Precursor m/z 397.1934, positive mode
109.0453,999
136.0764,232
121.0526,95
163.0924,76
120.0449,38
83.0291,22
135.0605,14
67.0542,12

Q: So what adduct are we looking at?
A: [M+H]+
Q: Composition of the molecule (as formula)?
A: C23H25FN2O3
Q: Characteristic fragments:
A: 109.0453 = fluorobenzyl
Q: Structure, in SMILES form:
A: COc1ccccc1N1CCC(NC(=O)C2(c3ccc(F)cc3)CCCC2)C1=O
Q: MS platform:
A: Bruker timsTOF Pro 2
Q: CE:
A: 60 eV
Q: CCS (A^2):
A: 197.4
